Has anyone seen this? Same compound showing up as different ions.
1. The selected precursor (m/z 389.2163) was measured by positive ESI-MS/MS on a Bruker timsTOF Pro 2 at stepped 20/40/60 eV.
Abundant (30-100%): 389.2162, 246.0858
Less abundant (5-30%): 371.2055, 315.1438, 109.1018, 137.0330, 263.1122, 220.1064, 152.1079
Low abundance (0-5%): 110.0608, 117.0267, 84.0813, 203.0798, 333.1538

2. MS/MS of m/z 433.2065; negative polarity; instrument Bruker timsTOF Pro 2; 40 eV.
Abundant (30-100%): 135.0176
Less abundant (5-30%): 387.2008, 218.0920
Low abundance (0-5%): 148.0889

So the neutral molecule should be 388.2090 from 389.2163 as [M+H]+, 388.2083 from 433.2065 as [M+HCOO]-.
1. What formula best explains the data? C18H27F3N4O2
2. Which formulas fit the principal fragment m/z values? from the [M+HCOO]- precursor, 387.2008 C18H26F3N4O2-; 218.0920 C9H11F3N3-; 135.0176 C4H2F3N2-
3. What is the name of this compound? N-(2,2,5,5-tetramethyloxolan-3-yl)-4-[3-(trifluoromethyl)-1H-pyrazol-1-yl]piperidine-1-carboxamide
4. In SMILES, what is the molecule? CC1(C)CC(NC(=O)N2CCC(n3ccc(C(F)(F)F)n3)CC2)C(C)(C)O1
